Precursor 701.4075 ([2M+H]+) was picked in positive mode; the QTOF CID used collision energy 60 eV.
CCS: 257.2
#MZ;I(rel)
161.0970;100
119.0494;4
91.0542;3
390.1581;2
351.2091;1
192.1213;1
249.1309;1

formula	C22H26N2O2
precursor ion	C44H53N4O4+
fragments	161.0970 C11H13O+; 119.0494 C8H7O+; 91.0542 C7H7+
smiles	CC1(C)Cc2cccc(CNCc3cccc(N4CCCC4=O)c3)c2O1
name	1-[3-({[(2,2-dimethyl-2,3-dihydro-1-benzofuran-7-yl)methyl]amino}methyl)phenyl]pyrrolidin-2-one
